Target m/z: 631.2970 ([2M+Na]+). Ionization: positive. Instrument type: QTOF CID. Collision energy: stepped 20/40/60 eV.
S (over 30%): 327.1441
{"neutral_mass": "304.1535", "formula": "C15H20N4O3"}
